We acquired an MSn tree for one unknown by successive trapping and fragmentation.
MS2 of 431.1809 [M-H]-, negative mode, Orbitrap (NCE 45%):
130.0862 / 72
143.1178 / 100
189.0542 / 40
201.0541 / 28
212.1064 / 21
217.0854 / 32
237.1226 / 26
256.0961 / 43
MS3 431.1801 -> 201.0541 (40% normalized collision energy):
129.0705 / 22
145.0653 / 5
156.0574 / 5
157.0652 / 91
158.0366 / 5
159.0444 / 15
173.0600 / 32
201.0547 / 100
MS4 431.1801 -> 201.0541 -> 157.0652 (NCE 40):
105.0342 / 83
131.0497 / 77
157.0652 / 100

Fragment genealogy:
C22H27N2O7- -(C10H18N2O4)-> C12H9O3- -(CO2)-> C11H9O-
Best-fit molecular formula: C22H28N2O7. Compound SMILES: Cc1c(CCC(=O)NCC(=O)NC(CC(C)C)C(=O)O)c(=O)oc2c(C)c(O)ccc12. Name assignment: EiM07-28458.
